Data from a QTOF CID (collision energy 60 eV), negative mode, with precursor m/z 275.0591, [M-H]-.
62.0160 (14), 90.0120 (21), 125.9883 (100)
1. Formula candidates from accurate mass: C14H13ClN2O2 (-0.6 ppm), C8H8N10S (+3.5 ppm), C11H13FO7 (+6.7 ppm), C6H14ClFN4O5 (+9.8 ppm); 45 CHNOPSFCl formulas within 10 ppm
2. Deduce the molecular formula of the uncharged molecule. C14H13ClN2O2
3. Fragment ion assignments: 125.9883 C6H3ClO-; 62.0160 C5H2-
4. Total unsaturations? 9
5. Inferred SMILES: COc1cc(Cl)cc(C(=O)Nc2cncc(C)c2)c1
